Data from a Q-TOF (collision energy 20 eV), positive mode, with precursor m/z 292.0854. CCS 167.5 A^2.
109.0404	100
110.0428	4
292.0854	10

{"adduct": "[M+H]+", "candidate_formulas": "C14H14ClN3O2 (+2.3 ppm), C8H18FNO7S (-2.3 ppm), C12H13N5O2S (-3.0 ppm), C7H8F3N9O (-7.8 ppm); 45 CHNOPSFCl formulas within 10 ppm", "formula": "C14H14ClN3O2", "groups": "amide; benzene ring; imidazole; aryl chloride", "smiles": "CC1CN(C(=O)c2cn(C)cn2)c2cccc(Cl)c2O1"}
